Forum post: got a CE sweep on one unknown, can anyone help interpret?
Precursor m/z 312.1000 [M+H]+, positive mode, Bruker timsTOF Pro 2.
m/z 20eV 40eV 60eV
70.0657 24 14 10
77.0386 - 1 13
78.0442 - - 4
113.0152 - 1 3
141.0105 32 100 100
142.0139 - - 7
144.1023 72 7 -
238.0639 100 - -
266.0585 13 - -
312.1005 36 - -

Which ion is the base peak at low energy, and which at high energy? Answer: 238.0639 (C12H13ClNO2+) and 141.0105 (C7H6ClO+), respectively.
Q: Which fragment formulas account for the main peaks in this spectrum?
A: 266.0585 C13H13ClNO3+; 238.0639 C12H13ClNO2+; 144.1023 C7H14NO2+; 141.0105 C7H6ClO+; 77.0386 C6H5+; 70.0657 C4H8N+
Q: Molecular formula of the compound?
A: C15H18ClNO4
Q: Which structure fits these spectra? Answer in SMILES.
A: CCOC(=O)C1CCCN1C(=O)Cc1ccc(O)cc1Cl
